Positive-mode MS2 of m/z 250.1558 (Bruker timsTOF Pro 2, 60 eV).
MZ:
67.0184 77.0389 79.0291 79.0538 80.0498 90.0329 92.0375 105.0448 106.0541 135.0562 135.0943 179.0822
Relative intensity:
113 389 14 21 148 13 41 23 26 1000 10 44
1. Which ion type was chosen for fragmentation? [M+H]+
2. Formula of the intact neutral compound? C13H19N3O2
3. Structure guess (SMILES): CC1Cc2c(C(=O)NCC3CC3)n[nH]c2C(C)O1
